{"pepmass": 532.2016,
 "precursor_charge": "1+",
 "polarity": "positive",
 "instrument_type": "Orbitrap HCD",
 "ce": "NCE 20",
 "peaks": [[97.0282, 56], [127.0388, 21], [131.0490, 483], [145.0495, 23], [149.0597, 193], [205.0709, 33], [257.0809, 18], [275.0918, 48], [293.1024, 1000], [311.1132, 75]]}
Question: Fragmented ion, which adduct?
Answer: [M+NH4]+
Question: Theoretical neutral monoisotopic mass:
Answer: 514.1686
Question: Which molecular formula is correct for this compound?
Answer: C23H30O13
Question: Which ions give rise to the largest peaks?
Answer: 311.1132 C15H19O7+; 293.1024 C15H17O6+; 149.0597 C9H9O2+; 131.0490 C9H7O+; 97.0282 C5H5O2+
Question: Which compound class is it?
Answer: Phenylpropanoids and polyketides > Cinnamic acids and derivatives > Cinnamic acid esters
Question: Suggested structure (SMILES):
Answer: C1(O)C(O)C(COC(=O)C=Cc2ccccc2)OC(OC2(CO)OC(CO)C(OC(C)=O)C2O)C1O
